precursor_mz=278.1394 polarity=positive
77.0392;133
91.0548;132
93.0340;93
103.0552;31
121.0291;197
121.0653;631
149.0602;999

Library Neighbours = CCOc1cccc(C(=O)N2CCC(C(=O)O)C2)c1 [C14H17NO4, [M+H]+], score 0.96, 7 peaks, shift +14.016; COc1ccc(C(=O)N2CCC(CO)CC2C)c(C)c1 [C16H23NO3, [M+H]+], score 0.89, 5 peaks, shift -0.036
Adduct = [M+H]+
Candidate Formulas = C8H19N7O2S (+0.1 ppm), C15H19NO4 (+2.6 ppm), C13H24FNS2 (-4.7 ppm), C15H20ClN3 (-8.8 ppm); 16 CHNOPSFCl formulas within 10 ppm
Formula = C15H19NO4
Diagnostic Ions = 77.0392 = phenyl
Groups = carboxylic acid; amide; benzene ring; pyrrolidine
Smiles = CCOc1cccc(C(=O)N2CCC(C)(C(=O)O)C2)c1
Instrument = Bruker timsTOF Pro 2
Collision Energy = 40 eV
Ccs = 165.1
